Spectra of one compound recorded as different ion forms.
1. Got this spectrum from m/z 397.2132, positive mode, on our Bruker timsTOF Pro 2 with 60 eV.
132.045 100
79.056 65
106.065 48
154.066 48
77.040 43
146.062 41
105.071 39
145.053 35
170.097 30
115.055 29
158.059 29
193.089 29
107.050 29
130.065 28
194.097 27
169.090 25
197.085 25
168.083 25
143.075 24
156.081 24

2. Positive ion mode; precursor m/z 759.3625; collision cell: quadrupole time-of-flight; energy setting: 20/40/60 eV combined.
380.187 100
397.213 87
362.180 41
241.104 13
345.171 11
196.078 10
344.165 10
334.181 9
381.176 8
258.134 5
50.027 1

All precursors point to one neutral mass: 379.1794 from 397.2132 as [M+NH4]+; 379.1776 from 759.3625 as [2M+H]+.
Question: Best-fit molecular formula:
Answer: C23H25NO4
Question: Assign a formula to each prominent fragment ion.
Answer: from the [M+NH4]+ precursor, 154.066 C11H8N+, 132.045 C8H6NO+, 106.065 C7H8N+, 79.056 C6H7+, 77.040 C6H5+
Question: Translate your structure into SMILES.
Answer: O=C(Nc1cccc(COCCc2ccccc2)c1)C1CC2(C1)CC2C(=O)O
